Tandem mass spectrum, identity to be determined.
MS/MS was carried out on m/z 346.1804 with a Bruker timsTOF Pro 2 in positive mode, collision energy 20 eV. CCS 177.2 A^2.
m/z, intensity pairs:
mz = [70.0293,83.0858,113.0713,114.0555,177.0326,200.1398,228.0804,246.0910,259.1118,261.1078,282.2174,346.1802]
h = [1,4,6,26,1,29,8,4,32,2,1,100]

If [M+H]+ is correct, the neutral compound is 346.1804 - 1.0073 = 345.1731 Da.
Mass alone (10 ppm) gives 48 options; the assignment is C15H27N3O4S, error +2.6 ppm, RDBE 4.
Consistent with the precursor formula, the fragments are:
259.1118 C11H19N2O3S+, loss of morpholine (C4H9NO)
246.0910 C9H16N3O3S+, loss of C6H12O
228.0804 C9H14N3O2S+, loss of C6H14O2
200.1398 C9H18N3O2+, loss of C6H10O2S
114.0555 C5H8NO2+, loss of C10H20N2O2S
113.0713 C5H9N2O+, loss of C10H19NO3S
83.0858 C6H11+, loss of C9H17N3O4S
Fragment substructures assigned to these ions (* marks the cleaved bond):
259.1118 *C(=O)N1CCN(S(=O)(=O)C2CCCCC2)CC1
200.1398 *N1CCN(C(=O)N2CCOCC2)CC1
114.0555 *C(=O)N1CCOCC1
113.0713 *C(=O)N1CCN(*)CC1
Which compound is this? 4-[4-(cyclohexanesulfonyl)piperazine-1-carbonyl]morpholine, C15H27N3O4S, SMILES O=C(N1CCOCC1)N1CCN(S(=O)(=O)C2CCCCC2)CC1.
